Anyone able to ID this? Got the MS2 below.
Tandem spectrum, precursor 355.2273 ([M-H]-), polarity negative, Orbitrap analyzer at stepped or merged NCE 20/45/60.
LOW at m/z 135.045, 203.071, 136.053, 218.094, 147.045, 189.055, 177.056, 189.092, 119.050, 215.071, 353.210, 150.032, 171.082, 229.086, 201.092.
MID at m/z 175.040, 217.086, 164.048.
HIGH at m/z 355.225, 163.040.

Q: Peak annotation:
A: 217.086 C13H13O3-, 203.071 C12H11O3-, 164.048 C9H8O3-, 163.040 C9H7O3-, 135.045 C8H7O2-
Q: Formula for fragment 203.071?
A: C12H11O3-
Q: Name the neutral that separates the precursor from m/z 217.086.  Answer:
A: C10H18
Q: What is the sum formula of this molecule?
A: C23H32O3
Q: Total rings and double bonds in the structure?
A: 8
Q: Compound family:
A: Sesquiterpenoids
Q: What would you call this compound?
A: Ilicicolin B
Q: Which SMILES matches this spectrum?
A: CC(C)=CCCC(C)=CCCC(C)=CCc1c(O)cc(C)c(C=O)c1O
